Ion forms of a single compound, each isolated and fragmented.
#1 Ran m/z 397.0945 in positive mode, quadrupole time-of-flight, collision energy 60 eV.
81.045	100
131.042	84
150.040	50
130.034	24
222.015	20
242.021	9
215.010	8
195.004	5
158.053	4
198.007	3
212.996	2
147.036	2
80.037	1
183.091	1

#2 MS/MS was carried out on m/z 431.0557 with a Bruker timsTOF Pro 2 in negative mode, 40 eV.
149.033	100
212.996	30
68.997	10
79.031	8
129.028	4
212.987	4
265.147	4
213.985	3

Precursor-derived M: 396.0872 from 397.0945 as [M+H]+; 396.0863 from 431.0557 as [M+Cl]-.
From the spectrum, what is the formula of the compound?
C17H15F3N4O2S
Q: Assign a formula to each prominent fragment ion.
from the [M+H]+ precursor, 215.010 C5H6F3N2O2S+; 195.004 C5H5F2N2O2S+; 81.045 C4H5N2+
SMILES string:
Cn1nc(C(F)(F)F)cc1S(=O)(=O)N1CC=C(c2ccc(C#N)cc2)CC1
